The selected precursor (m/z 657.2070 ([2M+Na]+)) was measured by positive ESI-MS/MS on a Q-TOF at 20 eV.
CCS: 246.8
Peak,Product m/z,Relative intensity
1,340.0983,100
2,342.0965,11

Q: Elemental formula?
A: C17H19NO3S
Q: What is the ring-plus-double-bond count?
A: 9
